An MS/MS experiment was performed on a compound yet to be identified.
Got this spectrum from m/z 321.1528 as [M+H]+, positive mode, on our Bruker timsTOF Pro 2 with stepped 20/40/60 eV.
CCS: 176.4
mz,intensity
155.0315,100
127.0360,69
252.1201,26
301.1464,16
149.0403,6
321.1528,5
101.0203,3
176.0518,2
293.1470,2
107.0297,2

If [M+H]+ is correct, the neutral compound is 321.1528 - 1.0073 = 320.1455 Da.
Against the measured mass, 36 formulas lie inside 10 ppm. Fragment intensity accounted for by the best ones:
C11H16N10O2 -0.8 ppm, 89%
C13H19F3N4O2 -1.5 ppm, 96%
C16H18F2N4O +2.0 ppm, 100%
C11H21FN6O2S +7.7 ppm, 96%
Top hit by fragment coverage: C16H18F2N4O [+2.0 ppm, RDBE 9]
Proposed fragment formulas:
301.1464 C16H18FN4O+, loss of hydrogen fluoride (FH)
252.1201 C14H16F2NO+, loss of C2H3N3
155.0315 C8H5F2O+, loss of C8H14N4
149.0403 C9H6FO+, loss of C7H13FN4
127.0360 C7H5F2+, loss of C9H14N4O
Conclusion: 1-[3-(difluoromethyl)benzoyl]-3-[(1H-1,2,3-triazol-1-yl)methyl]piperidine, C16H18F2N4O, O=C(c1cccc(C(F)F)c1)N1CCCC(Cn2ccnn2)C1.
